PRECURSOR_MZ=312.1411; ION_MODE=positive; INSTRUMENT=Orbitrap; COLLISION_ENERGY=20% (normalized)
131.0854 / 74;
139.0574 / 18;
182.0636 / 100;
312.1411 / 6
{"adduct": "[M+H]+", "neutral_mass": "311.1344", "formula": "C19H21NOS", "fragments": "182.0636 C9H12NOS+, 139.0574 C8H11S+, 131.0854 C10H11+", "name": "N-(1,2,3,4-tetrahydronaphthalen-1-yl)-4,5,6,7-tetrahydro-1-benzothiophene-3-carboxamide", "smiles": "c1sc2c(c1C(=O)NC1CCCc3ccccc31)CCCC2"}
